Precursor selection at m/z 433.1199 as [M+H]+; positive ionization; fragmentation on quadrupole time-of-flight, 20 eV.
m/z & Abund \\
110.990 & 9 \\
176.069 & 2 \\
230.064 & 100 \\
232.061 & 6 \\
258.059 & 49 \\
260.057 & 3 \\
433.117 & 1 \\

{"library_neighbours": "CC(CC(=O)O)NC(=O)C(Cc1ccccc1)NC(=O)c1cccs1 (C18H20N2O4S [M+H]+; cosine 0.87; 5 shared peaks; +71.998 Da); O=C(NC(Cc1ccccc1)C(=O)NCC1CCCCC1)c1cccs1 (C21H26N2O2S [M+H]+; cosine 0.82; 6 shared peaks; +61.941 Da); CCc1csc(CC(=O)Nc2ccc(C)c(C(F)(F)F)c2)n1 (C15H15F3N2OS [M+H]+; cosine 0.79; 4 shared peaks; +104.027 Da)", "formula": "C22H19F3N2O2S", "precursor_ion": "C22H20F3N2O2S+", "groups": "amide, benzene ring, thiophene, trifluoromethyl", "smiles": "O=C(NC(Cc1ccccc1)C(=O)NCc1cccc(C(F)(F)F)c1)c1cccs1"}
